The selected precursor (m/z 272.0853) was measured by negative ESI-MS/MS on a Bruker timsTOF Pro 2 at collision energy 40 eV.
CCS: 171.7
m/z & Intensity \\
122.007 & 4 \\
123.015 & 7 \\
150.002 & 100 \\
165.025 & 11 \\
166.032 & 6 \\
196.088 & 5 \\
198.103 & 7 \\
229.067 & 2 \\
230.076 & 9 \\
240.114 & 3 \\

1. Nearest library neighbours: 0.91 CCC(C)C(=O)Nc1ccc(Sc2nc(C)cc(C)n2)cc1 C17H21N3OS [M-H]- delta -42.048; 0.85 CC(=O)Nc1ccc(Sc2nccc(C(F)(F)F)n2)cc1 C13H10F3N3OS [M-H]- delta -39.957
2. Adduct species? [M-H]-
3. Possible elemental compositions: C14H15N3OS (-3.7 ppm), C8H14F3N3O4 (-3.9 ppm), C9H10F3N7 (-8.8 ppm); 26 CHNOPSFCl formulas within 10 ppm
4. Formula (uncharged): C14H15N3OS
5. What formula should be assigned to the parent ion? C14H14N3OS-
6. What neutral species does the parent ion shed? C2H2O (ketene) to 230.076
7. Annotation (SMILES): S(c1ccc(NC(C)=O)cc1)c1nc(C)cc(C)n1
